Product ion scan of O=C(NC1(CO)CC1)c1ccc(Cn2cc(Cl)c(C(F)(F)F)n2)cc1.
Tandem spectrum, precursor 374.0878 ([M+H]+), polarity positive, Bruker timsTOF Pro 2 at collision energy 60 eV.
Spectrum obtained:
89.0394 100
189.0223 53
154.0532 18
105.0342 16
223.0485 13 C11H6F3N2+
155.0606 11 C10H7N2+
77.0395 11
239.0188 9 C11H6ClF2N2+
204.0499 7
180.9781 7 C5HClF3N2+
251.0429 7 C12H6F3N2O+
259.0251 6 C11H7ClF3N2+
